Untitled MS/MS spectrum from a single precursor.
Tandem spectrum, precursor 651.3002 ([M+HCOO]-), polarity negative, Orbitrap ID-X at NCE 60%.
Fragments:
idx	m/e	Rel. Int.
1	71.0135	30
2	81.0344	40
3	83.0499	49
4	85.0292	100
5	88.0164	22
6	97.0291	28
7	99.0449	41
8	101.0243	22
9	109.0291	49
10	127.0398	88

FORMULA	C32H46O11
CLASS	Lipids and lipid-like molecules > Steroids and steroid derivatives > Steroidal glycosides
SMILES	C1(C)OC(OC2C=C3C(OC(C)=O)CC4(O)C(CCC5(C)C(C6=CC(=O)OC6)CCC54O)C3(C)CC2)C(O)C(OC)C1O
